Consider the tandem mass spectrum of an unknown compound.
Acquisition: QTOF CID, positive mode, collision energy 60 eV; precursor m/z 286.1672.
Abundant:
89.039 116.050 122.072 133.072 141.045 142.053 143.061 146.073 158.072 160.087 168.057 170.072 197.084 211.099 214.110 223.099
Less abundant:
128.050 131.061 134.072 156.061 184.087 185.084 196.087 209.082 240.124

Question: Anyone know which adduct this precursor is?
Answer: [M+H]+
Question: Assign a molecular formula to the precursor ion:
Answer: C15H20N5O+
Question: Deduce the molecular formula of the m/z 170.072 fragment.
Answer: C10H8N3+
Question: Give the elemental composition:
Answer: C15H19N5O
Question: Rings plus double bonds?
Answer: 9
Question: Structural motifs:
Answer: alcohol, pyridine, piperidine, pyrimidine
Question: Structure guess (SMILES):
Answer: Cc1cc(-c2cnc(N3CCCC(O)C3)nc2)cnc1N
